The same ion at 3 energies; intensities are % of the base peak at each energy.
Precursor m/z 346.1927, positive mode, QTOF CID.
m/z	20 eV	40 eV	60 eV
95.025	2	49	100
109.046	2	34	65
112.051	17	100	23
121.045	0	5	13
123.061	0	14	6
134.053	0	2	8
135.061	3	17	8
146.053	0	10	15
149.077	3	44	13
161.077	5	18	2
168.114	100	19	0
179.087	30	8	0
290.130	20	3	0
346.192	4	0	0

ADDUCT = [M+H]+
FRAGMENTS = 290.130 C15H17FN3O2+, 179.087 C11H12FO+, 161.077 C11H10F+, 149.077 C10H10F+, 146.053 C10H7F+, 135.061 C9H8F+, 123.061 C8H8F+, 121.045 C8H6F+
FORMULA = C19H24FN3O2
SMILES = C(C)(C)(C)n1cc(C(=O)NC2(c3cccc(F)c3)CCOCC2)cn1
